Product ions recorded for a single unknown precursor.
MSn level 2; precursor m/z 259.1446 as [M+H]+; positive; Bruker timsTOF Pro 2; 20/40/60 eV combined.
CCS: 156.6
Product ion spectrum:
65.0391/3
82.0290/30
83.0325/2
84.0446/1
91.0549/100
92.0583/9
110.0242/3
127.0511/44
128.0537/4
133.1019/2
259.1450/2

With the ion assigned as [M+H]+, the free molecule has mass 259.1446 - 1.0073 = 258.1373.
Mass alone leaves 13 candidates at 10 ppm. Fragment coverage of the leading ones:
C15H18N2O2 +1.9 ppm, 97%
C12H19FN2O3 -2.5 ppm, 97%
C8H15FN8O +7.9 ppm, 69%
Result: C15H18N2O2 (+1.9 ppm, RDBE 8). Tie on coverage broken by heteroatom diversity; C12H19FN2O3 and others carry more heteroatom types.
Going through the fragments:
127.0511 C5H7N2O2+, loss of C10H12
91.0549 C7H7+, loss of C8H12N2O2; benzyl/tropylium
82.0290 C4H4NO+, loss of C11H15NO
Proposed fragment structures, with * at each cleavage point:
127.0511 *NC(=O)c1cc(C)no1
91.0549 *Cc1ccccc1
82.0290 *c1cc(C)no1
So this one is 3-methyl-N-(4-phenylbutan-2-yl)-1,2-oxazole-5-carboxamide, C15H18N2O2, with SMILES Cc1cc(C(=O)NC(C)CCc2ccccc2)on1.
